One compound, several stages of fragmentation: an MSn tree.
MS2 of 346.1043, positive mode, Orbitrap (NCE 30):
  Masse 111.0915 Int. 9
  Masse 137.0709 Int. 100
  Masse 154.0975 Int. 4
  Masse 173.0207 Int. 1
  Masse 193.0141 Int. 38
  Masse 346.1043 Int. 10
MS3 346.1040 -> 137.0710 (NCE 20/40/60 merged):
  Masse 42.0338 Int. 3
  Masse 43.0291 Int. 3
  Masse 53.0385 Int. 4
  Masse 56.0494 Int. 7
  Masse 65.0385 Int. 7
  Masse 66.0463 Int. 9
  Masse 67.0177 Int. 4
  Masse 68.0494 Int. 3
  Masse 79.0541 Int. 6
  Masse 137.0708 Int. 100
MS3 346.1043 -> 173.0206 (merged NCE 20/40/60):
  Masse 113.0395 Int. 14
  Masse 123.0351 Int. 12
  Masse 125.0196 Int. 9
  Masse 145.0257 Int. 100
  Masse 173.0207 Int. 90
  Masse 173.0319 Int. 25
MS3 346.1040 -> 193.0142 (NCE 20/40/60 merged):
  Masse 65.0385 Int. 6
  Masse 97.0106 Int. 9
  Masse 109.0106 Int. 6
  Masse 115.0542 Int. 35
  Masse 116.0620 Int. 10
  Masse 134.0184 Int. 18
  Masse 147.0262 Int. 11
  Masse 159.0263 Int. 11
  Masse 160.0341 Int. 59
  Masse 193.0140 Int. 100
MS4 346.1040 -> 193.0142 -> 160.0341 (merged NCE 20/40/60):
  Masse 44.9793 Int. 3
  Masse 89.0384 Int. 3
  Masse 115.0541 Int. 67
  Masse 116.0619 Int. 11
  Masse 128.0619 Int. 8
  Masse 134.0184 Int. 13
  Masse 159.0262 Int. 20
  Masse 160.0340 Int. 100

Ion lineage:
C17H20N3OS2+ -(C10H11NS2)-> C7H9N2O+
C17H20N3OS2+ -(C7H11N3O)-> C10H9S2+ -(HS)-> C10H8S+
Selected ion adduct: [M+H]+. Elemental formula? C17H19N3OS2. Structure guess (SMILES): Cc1nn(C)c(C)c1C(=O)NCCc1ccc(-c2cccs2)s1. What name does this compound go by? N-(2-{[2,2'-bithiophene]-5-yl}ethyl)-1,3,5-trimethyl-1H-pyrazole-4-carboxamide.
